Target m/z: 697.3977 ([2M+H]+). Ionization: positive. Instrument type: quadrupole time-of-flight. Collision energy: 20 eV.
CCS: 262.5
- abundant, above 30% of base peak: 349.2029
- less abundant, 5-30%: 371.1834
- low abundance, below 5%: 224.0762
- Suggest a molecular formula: C21H24N4O
- Key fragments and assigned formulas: 349.2029 C21H25N4O+
- Determine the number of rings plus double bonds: 12
